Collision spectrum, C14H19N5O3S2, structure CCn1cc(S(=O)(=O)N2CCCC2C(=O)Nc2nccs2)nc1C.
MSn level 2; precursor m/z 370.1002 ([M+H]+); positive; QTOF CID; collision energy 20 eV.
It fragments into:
  370.100 : 682
  270.092 : 109
  242.096 : 1000
  196.055 : 82
  173.039 : 34
